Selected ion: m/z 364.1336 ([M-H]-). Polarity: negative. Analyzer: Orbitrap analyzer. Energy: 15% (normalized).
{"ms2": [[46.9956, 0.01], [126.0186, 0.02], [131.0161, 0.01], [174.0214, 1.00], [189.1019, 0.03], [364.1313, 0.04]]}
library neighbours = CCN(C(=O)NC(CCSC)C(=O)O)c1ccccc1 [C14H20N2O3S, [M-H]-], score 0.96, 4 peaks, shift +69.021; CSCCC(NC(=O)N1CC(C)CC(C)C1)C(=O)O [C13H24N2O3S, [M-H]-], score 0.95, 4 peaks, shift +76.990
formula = C17H23N3O4S
smiles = CSCCC(NC(=O)N1c2ccccc2NC(=O)C1C(C)C)C(=O)O
